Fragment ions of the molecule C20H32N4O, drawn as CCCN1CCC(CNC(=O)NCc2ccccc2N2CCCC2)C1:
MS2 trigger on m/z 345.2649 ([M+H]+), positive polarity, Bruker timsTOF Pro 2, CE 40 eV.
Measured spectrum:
169.1343:999[C9H17N2O+] 160.1129:844[C11H14N+] 124.1129:84[C8H14N+] 127.0872:49[C6H11N2O+] 203.1184:47[C12H15N2O+] 126.1284:40[C8H16N+] 118.0659:29[C8H8N+] 148.1124:27[C10H14N+]
CCS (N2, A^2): 183.4
